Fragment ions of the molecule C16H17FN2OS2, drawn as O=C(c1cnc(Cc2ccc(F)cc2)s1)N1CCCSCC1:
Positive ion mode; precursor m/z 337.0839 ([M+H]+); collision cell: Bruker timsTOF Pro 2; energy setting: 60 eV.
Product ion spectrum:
73.011 109
80.050 50
82.065 88
83.030 61
86.007 81
87.027 63
88.022 171
98.007 912
101.042 131
109.046 999
111.015 58
112.022 54
115.046 151
116.017 45
116.054 139
124.022 51
CCS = 181.2
